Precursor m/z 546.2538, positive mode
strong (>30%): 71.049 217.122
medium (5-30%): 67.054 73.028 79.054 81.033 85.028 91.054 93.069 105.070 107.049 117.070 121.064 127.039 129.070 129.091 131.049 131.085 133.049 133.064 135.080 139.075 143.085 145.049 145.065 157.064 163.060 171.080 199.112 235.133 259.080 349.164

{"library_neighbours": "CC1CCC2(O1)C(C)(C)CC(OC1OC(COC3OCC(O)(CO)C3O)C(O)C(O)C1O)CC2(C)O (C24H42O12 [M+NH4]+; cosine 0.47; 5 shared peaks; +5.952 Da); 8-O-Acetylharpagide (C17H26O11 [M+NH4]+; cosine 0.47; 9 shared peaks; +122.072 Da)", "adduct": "[M+NH4]+", "candidate_formulas": "C25H36O12 (-1.3 ppm), C24H33N8O2PS (+2.8 ppm), C25H32F4N4O2S (+3.3 ppm), C19H34F2N6O7S (+4.2 ppm), C23H43ClFN2O2PS2 (+4.5 ppm); 195 CHNOPSFCl formulas within 5 ppm", "formula": "C25H36O12", "fragments": "235.133 C14H19O3+; 217.122 C14H17O2+; 129.070 C10H9+; 93.069 C7H9+; 71.049 C4H7O+", "smiles": "OCC=CC#CC#CC=CCCC(CCO)OC1OC(CO)C(O)C(O)C1OC1OCC(O)C(O)C1O", "name": "Coreoside b", "instrument": "Orbitrap ID-X", "collision_energy": "NCE 20"}
